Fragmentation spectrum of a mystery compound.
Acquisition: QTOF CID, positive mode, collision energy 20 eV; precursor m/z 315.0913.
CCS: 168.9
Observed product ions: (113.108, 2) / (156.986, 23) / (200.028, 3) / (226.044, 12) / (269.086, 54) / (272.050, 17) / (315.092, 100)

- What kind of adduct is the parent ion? [M+H]+
- Exact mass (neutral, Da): 314.0833
- MS2 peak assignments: 272.050 C12H12ClFNO3+; 269.086 C13H15ClFN2O+; 156.986 C7H3ClFO+
- Formula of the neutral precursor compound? C14H16ClFN2O3
- Unsaturation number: 7
- Groups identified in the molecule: carboxylic acid, amide, tertiary amine, benzene ring, piperazine, aryl fluoride, aryl chloride
- What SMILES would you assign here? CC(C(=O)O)N1CCN(C(=O)c2c(F)cccc2Cl)CC1
- Annotated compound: 2-[4-(2-chloro-6-fluorobenzoyl)piperazin-1-yl]propanoic acid
